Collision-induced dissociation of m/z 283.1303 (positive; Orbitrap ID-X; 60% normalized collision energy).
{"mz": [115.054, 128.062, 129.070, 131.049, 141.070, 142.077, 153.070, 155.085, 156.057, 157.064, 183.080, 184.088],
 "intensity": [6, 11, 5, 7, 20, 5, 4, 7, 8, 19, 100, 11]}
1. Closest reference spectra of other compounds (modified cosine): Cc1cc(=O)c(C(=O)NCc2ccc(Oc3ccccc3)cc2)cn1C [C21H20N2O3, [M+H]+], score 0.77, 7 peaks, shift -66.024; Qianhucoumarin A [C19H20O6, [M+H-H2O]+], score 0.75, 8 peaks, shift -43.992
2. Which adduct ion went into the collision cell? [M+H-H2O]+
3. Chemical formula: C14H16N6O2
4. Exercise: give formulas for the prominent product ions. 183.080 C13H11O+, 157.064 C11H9O+, 155.085 C12H11+, 141.070 C11H9+, 128.062 C10H8+
5. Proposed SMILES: CC(O)c1ccc(-c2ccc(CNn3nnnc3N)o2)cc1
